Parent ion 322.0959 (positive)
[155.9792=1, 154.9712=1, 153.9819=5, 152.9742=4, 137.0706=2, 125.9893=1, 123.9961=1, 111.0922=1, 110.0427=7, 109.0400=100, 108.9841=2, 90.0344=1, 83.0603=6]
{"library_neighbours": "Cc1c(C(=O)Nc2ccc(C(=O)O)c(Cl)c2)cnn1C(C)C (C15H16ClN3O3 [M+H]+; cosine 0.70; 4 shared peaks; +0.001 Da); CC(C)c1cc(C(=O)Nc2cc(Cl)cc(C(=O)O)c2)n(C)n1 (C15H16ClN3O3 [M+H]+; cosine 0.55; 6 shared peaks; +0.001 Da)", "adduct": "[M+H]+", "neutral_mass": "321.0880", "formula": "C15H16ClN3O3", "precursor_ion": "C15H17ClN3O3+", "fragments": "152.9742 C7H2ClO2+, 109.0400 C5H5N2O+, 83.0603 C4H7N2+", "smiles": "CCn1nc(C)cc1C(=O)Nc1cc(Cl)cc(C(=O)OC)c1", "instrument": "Bruker timsTOF Pro 2", "collision_energy": "60 eV", "ccs": "182.1"}
